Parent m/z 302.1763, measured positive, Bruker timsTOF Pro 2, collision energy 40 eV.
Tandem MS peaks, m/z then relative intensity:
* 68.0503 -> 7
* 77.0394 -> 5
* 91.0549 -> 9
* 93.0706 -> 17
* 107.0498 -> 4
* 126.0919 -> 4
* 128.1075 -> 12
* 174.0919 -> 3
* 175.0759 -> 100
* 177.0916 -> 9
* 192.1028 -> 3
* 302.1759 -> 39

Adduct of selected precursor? [M+H]+. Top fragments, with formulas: 175.0759 C11H11O2+; 128.1075 C7H14NO+; 93.0706 C7H9+. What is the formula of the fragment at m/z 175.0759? C11H11O2+. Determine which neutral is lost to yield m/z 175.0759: C7H13NO. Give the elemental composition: C18H23NO3. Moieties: amide, phenol, alcohol, benzene ring, piperidine, pyrrolidine. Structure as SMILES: O=C(c1cc2c(cc1O)CCCC2)N1C2CCC1CC(O)C2.
